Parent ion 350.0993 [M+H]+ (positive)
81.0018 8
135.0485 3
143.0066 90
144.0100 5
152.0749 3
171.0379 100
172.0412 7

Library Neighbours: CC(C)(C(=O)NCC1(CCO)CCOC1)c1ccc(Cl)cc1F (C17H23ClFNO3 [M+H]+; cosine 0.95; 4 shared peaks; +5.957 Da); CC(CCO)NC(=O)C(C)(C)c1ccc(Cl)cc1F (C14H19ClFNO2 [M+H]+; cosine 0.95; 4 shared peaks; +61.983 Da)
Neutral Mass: 349.0915
Formula: C15H21ClFNO3S
Fragments: 171.0379 C9H9ClF+; 152.0749 C5H14NO2S+; 135.0485 C5H11O2S+; 81.0018 CH5O2S+
Smiles: CC(CCS(C)(=O)=O)NC(=O)C(C)(C)c1ccc(Cl)cc1F
Name: 2-(4-chloro-2-fluorophenyl)-N-(4-methanesulfonylbutan-2-yl)-2-methylpropanamide
Instrument: Bruker timsTOF Pro 2
Collision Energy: 40 eV
Ccs: 175.1
